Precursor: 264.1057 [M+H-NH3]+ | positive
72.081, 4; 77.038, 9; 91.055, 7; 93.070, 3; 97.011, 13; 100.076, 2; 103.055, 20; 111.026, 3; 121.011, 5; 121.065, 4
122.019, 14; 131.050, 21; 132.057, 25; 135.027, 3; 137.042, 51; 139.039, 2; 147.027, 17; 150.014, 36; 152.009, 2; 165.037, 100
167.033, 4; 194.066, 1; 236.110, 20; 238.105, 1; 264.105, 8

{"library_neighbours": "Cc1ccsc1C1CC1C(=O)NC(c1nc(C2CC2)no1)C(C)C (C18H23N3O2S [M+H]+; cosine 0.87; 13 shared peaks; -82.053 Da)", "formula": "C14H20N2O2S", "precursor_ion": "C14H18NO2S+", "fragments": "236.110 C13H18NOS+; 165.037 C9H9OS+; 150.014 C8H6OS+; 147.027 C9H7S+; 137.042 C8H9S+; 122.019 C7H6S+; 121.011 C7H5S+; 97.011 C5H5S+", "smiles": "Cc1ccc(C2CC2C(=O)NCC(C)(C)C(N)=O)s1", "instrument": "Bruker timsTOF Pro 2", "collision_energy": "20/40/60 eV combined", "ccs": "167.4"}
